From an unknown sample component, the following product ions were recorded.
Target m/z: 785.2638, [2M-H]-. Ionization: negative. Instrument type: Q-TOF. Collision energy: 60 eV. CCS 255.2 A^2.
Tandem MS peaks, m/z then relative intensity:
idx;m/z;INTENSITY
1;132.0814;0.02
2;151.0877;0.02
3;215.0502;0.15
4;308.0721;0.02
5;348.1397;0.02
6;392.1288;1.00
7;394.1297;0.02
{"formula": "C18H23N3O5S", "smiles": "CC(Cc1ccc(NS(=O)(=O)c2cnn(C3CCOCC3)c2)cc1)C(=O)O"}
